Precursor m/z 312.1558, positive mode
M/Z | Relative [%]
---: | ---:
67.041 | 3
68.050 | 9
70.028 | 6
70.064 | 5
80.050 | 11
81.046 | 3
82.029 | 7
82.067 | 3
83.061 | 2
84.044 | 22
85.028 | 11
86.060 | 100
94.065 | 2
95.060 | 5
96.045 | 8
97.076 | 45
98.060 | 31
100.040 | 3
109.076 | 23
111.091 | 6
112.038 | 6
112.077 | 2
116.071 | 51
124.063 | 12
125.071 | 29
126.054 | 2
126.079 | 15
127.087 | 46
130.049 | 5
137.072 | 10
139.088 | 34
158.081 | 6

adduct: [M+H]+
candidate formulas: C13H27FNO2PS (+0.3 ppm), C14H21N3O5 (+1.3 ppm), C11H22FN3O6 (-2.4 ppm); 28 CHNOPSFCl formulas within 10 ppm
formula: C14H21N3O5
smiles: Cc1nn(C)c(C)c1OCC(=O)N1CCOCC1CC(=O)O
instrument: Bruker timsTOF Pro 2
collision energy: 60 eV
ccs: 169.4
